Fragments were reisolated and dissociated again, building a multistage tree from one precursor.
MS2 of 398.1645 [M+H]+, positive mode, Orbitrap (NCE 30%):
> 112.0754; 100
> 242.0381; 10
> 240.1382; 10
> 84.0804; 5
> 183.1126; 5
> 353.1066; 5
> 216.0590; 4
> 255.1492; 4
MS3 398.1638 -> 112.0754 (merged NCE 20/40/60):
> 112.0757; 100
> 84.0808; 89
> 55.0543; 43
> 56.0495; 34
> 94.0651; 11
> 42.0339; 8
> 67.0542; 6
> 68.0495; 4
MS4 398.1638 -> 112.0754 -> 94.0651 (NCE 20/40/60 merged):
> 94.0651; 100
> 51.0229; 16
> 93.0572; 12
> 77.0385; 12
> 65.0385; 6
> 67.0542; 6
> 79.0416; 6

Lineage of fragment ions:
C20H24N5O2S+ -(C14H14N4OS)-> C6H10NO+ -(H2O)-> C6H8N+
FORMULA	C20H23N5O2S
SMILES	CN(C)C(=O)N1CCC(C(=O)Nc2ncc(Cc3ccc(C#N)cc3)s2)CC1
